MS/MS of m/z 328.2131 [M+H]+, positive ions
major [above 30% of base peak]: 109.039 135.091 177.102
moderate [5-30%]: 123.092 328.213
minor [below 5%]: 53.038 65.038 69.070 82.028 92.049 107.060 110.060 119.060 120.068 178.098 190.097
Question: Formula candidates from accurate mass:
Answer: C18H25N5O (-0.3 ppm), C14H30FNO6 (+0.3 ppm), C18H33NS2 (+1.2 ppm), C13H25F4N5 (+3.7 ppm), C15H31F2NO2S (+4.5 ppm); 9 CHNOPSFCl formulas within 5 ppm
Question: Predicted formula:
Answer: C18H25N5O
Question: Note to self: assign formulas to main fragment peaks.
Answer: 177.102 C10H13N2O+, 135.091 C8H11N2+, 123.092 C7H11N2+, 109.039 C5H5N2O+
Question: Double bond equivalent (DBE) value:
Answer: 9
Question: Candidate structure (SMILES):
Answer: Cc1c(C(=O)NCc2ncccc2N(C)C)cnn1C1CCCC1
Question: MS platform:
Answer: Orbitrap ID-X
Question: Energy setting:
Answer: merged NCE 20/30/60
